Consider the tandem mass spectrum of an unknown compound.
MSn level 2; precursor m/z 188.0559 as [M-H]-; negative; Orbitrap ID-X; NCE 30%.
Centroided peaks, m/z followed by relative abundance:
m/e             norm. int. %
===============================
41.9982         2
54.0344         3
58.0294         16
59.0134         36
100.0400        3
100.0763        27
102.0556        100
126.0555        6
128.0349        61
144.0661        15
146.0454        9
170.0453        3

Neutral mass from [M-H]-: 188.0559 + 1.0073 = 189.0632 Da.
Only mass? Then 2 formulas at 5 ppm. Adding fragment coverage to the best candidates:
C7H11NO5 -2.9 ppm, 100%
C8H12FNOS +4.3 ppm, 17%
Under C7H11NO5, m/z 102.0556 reads as C4H8NO2-; under C8H12FNOS it has no valid formula.
Going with C7H11NO5 here - most fragments fit it, -2.9 ppm off, RDBE 3.
Breaking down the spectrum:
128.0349 C5H6NO3-, loss of acetic acid (C2H4O2)
102.0556 C4H8NO2-, loss of C3H2O3
100.0763 C5H10NO-, loss of C2O4
59.0134 C2H3O2-, loss of pyroglutamic acid (C5H7NO3); acetate or sugar cross-ring ion
58.0294 C2H4NO-, loss of C5H6O4
Final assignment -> N-Acetyl-L-glutamic acid, C7H11NO5, CC(=O)NC(CCC(=O)O)C(=O)O
So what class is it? Organic acids and derivatives > Carboxylic acids and derivatives > Amino acids, peptides, and analogues
Taxonomic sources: Homo sapiens, Phaseolus vulgaris, Caenorhabditis elegans
